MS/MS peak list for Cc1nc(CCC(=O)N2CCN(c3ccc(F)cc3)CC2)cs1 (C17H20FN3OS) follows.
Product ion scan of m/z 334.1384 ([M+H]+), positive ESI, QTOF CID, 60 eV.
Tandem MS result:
70.9954 33
85.0110 48
112.0220 100
126.0376 98
136.0558 2
138.0722 7
154.0325 17
Collision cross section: 183.6
